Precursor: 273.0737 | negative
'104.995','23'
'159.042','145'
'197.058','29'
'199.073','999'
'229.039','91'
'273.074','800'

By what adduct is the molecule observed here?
[M-H]-
Which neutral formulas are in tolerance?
C11H10N6O3 (-1.7 ppm), C13H13F3O3 (-2.6 ppm), C8H16F2N2O4S (+4.0 ppm); 21 CHNOPSFCl formulas within 5 ppm
Elemental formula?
C13H13F3O3
Determine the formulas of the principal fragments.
199.073 C11H10F3-; 159.042 C8H6F3-
Compound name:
3-{[4-(trifluoromethyl)phenyl]methyl}oxolane-3-carboxylic acid
Can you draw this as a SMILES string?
O=C(O)C1(Cc2ccc(C(F)(F)F)cc2)CCOC1
MS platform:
Orbitrap ID-X
Collision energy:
NCE 20/30/60 merged
